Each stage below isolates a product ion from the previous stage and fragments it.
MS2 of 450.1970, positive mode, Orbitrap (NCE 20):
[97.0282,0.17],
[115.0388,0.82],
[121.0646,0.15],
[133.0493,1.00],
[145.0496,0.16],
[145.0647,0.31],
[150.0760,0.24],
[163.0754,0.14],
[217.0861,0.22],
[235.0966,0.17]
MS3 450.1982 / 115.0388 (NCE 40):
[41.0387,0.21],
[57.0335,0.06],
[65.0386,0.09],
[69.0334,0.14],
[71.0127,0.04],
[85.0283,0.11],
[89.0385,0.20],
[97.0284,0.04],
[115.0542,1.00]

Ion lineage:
C19H32NO11+, minus C14H25NO8 gives C5H7O3+
{"adduct": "[M+NH4]+", "formula": "C19H28O11", "class": "Organooxygen compounds / Carbohydrates and carbohydrate conjugates", "np_class": "Shikimates and Phenylpropanoids / Phenylethanoids (C6-C2) / Phenylethanoids", "smiles": "OCC1OC(OCCc2ccc(O)cc2)C(OC2OCC(O)(CO)C2O)C(O)C1O", "name": "Darendoside A"}
